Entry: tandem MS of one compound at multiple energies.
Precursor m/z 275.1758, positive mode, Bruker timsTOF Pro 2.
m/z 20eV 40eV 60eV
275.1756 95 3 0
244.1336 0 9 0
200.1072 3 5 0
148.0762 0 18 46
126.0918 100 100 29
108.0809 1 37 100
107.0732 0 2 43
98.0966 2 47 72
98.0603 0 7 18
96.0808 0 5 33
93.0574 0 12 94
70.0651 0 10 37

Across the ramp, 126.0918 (C7H12NO+) is the base peak at the low end and 108.0809 (C7H10N+) at the high end.
Precursor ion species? [M+H]+
Label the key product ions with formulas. 148.0762 C9H10NO+, 126.0918 C7H12NO+, 108.0809 C7H10N+, 107.0732 C7H9N+, 98.0966 C6H12N+, 98.0603 C5H8NO+, 96.0808 C6H10N+, 93.0574 C6H7N+
Suggest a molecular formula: C16H22N2O2
Structure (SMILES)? CN1CCC(C(=O)Nc2ccc3c(c2)CCCO3)CC1
Which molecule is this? N-(3,4-dihydro-2H-1-benzopyran-6-yl)-1-methylpiperidine-4-carboxamide
